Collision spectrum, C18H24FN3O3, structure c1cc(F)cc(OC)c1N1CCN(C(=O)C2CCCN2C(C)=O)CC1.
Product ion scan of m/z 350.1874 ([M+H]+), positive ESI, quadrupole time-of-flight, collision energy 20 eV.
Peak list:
strong (>30%): 112.076 [C6H10NO+] 140.071 [C7H10NO2+] 350.189 [C18H25FN3O3+]
medium (5-30%): 211.125 [C11H16FN2O+]
weak (<5%): 70.065 [C4H8N+] 308.177 [C16H23FN3O2+]
